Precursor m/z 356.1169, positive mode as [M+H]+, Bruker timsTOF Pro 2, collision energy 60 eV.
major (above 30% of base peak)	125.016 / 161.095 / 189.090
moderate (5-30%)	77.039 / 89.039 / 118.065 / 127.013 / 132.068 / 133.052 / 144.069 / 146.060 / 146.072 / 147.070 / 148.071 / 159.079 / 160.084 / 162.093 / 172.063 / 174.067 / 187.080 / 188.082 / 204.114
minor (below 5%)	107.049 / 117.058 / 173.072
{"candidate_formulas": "C12H18ClN9S (+0.5 ppm), C19H18ClN3O2 (+2.4 ppm), C14H18ClF4N3O (+6.1 ppm), C14H16ClF2N7 (-7.8 ppm), C12H17N7O4S (+9.4 ppm); 83 CHNOPSFCl formulas within 10 ppm", "formula": "C19H18ClN3O2", "precursor_ion": "C19H19ClN3O2+", "rdbe": "12", "groups": "amide, methoxy, benzene ring, pyrazole, aryl chloride", "smiles": "COc1cccc(-c2cc(NC(=O)Cc3ccc(Cl)cc3)n(C)n2)c1", "name": "2-(4-chlorophenyl)-N-[3-(3-methoxyphenyl)-1-methyl-1H-pyrazol-5-yl]acetamide"}
